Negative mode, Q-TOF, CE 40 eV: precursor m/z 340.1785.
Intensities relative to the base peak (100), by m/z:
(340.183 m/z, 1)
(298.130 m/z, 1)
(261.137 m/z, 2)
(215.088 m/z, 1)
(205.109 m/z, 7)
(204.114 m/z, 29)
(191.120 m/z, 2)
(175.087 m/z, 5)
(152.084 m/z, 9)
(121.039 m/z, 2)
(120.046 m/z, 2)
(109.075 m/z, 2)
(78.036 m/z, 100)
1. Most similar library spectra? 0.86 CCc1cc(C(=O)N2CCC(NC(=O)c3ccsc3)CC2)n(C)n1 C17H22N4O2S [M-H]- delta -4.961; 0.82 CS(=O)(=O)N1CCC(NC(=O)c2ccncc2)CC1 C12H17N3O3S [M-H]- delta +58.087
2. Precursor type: [M-H]-
3. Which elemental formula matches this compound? C18H23N5O2
4. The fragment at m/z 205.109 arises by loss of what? C8H9NO
5. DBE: 10
6. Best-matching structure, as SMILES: C1CN(C(=O)c2cnn(C(C)C)c2)CCC1NC(=O)c1cccnc1
7. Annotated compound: N-{1-[1-(propan-2-yl)-1H-pyrazole-4-carbonyl]piperidin-4-yl}pyridine-3-carboxamide
